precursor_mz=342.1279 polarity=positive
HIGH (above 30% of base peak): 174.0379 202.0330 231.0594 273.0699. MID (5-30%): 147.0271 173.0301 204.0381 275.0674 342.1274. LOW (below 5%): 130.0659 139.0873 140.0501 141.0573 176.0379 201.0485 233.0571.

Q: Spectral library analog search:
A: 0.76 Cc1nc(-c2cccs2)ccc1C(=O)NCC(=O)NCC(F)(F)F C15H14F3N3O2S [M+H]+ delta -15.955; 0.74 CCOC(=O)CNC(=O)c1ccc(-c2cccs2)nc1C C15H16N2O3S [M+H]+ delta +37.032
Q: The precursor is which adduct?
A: [M+H]+
Q: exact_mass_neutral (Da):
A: 341.1198
Q: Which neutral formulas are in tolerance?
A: C18H19N3O2S (+2.4 ppm), C12H21F2N3O4S (-4.3 ppm), C14H19N3O7 (-4.9 ppm), C11H16FN9OS (+6.9 ppm), C23H19NS (-9.4 ppm); 66 CHNOPSFCl formulas within 10 ppm
Q: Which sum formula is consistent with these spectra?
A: C18H19N3O2S
Q: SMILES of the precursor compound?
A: Cc1nc(-c2cccs2)ccc1C(=O)N1CCC(=O)N2CCCC21
Q: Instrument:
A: Bruker timsTOF Pro 2
Q: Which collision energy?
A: 20/40/60 eV combined
Q: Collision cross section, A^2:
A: 186.3
